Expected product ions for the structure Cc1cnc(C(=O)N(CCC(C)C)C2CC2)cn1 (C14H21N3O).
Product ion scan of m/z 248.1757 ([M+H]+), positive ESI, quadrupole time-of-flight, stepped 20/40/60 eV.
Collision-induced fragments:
93.0453	100
111.0560	6
121.0406	49
133.0768	4
151.0878	11
160.0879	2
163.0875	4
164.1195	2
178.0985	7
180.1145	3
192.1144	20
220.1816	9
248.1766	38
